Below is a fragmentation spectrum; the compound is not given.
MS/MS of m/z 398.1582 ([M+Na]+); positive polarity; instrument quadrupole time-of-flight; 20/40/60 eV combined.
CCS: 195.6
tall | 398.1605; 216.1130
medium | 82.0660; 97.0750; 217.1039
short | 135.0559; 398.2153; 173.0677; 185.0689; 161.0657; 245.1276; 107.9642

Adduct [M+Na]+ -> M = 398.1582 - 22.9892 = 375.1690 Da
10 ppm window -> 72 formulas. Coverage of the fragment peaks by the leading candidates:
C16H22ClN9 +0.8 ppm, 99%
C21H21N5O2 -1.5 ppm, 99%
C12H23FN9O2P -1.8 ppm, 100%
C11H27FN5O6P +1.8 ppm, 100%
C15H27Cl2N7 -4.1 ppm, 99%
On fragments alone C21H21N5O2 and C12H23FN9O2P are a draw. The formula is C21H21N5O2 (-1.5 ppm, RDBE 14).
Main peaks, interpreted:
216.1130 C12H14N3O+, loss of C9H7N2NaO
185.0689 C9H10N2NaO+, loss of C12H11N3O
135.0559 C7H7N2O+, loss of C14H14N3NaO
97.0750 C5H9N2+, loss of C16H12N3NaO2
82.0660 C5H8N+, loss of C16H13N4NaO2
Substructure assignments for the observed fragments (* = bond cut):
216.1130 *CN1CCN(c2nc3ccccc3o2)CC1
135.0559 *N(*)c1nc2ccccc2o1
97.0750 *CN1CCN(*)CC1
In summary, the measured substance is C1CN(c2nc3ccccc3o2)CCN1Cc1nc(-c2ccc(C)cc2)no1, of composition C21H21N5O2.
